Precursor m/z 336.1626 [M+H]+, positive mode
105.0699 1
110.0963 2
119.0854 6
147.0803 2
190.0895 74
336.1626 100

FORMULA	C18H25NO3S
GROUPS	amide, sulfone, benzene ring, piperidine, pyrrolidine
SMILES	Cc1ccccc1CCC(=O)N1C2CCC1CC(S(C)(=O)=O)C2
INSTRUMENT	Orbitrap ID-X
COLLISION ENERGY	NCE 20%
